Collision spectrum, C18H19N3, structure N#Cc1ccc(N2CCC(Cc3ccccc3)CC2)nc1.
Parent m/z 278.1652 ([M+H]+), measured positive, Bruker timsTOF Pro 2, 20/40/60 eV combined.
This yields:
278.1655 100
132.0565 51
91.0549 36
103.0298 23
105.0454 8
117.0706 6
146.0723 5
76.0184 3
115.0549 3
131.0861 3
158.0721 3
184.0868 3
Ion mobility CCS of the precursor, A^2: 175.0
